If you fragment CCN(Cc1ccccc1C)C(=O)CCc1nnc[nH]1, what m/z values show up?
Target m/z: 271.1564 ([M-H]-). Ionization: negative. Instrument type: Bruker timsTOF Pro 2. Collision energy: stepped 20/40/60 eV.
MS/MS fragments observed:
122.0358|100
271.1569|72
94.0419|41
167.0939|34
81.0339|7
95.0257|3
243.1251|3
96.0570|2
Collision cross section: 166.0
